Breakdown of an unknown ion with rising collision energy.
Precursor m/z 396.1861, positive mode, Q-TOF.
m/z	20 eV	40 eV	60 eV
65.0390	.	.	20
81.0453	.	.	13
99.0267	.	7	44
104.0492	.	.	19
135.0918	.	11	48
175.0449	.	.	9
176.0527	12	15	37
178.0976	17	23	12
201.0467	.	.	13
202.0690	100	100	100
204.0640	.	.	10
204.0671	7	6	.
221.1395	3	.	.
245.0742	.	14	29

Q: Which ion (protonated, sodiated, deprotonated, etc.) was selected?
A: [M+H]+
Q: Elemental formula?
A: C21H25N5OS
Q: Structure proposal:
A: Cc1nc(-c2ccccc2)sc1C(C)NC(=O)N1CCC(c2ccn[nH]2)CC1
